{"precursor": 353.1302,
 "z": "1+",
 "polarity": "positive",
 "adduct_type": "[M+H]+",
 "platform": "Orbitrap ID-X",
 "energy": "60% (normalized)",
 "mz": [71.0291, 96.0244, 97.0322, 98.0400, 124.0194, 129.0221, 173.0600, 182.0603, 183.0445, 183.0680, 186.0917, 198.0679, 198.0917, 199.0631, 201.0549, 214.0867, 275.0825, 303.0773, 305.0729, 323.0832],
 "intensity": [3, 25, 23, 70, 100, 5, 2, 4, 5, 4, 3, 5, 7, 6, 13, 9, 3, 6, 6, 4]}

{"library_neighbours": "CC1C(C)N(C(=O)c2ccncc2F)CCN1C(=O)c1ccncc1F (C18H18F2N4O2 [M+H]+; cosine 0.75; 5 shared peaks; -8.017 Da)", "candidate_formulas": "C13H17FN8OS (-0.2 ppm), C13H23ClFN4O2P (-0.6 ppm), C20H17FN2O3 (+1.7 ppm), C14H18FN6O2P (+4.6 ppm), C11H23ClF2N2O6 (+4.7 ppm); 46 CHNOPSFCl formulas within 5 ppm", "formula": "C20H17FN2O3", "rdbe": "13", "name": "Synta66", "smiles": "COc1ccc(OC)c(-c2ccc(NC(=O)c3ccncc3F)cc2)c1"}
